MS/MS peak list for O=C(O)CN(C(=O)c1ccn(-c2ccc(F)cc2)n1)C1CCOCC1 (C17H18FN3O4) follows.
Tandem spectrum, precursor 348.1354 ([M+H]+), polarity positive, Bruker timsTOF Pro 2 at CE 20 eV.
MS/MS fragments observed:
85.065:3 114.092:4 189.047:100 207.058:9 218.073:21 246.068:8 264.079:90 276.077:3 348.136:9
